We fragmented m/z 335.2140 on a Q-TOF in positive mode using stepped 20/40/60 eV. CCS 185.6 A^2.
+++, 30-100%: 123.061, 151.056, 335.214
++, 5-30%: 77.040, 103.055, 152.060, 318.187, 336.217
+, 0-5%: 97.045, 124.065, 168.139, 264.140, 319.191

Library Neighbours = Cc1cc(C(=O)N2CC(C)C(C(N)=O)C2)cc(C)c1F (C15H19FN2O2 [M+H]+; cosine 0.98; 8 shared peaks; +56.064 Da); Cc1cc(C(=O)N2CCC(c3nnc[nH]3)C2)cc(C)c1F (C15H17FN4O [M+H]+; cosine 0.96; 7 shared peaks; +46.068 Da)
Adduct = [M+H]+
Neutral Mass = 334.2057
Formula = C19H27FN2O2
Fragments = 318.187 C19H25FNO2+, 151.056 C9H8FO+, 123.061 C8H8F+, 103.055 C8H7+
Smiles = Cc1cc(C(=O)N2CCC(C3CC(N)CCO3)CC2)cc(C)c1F
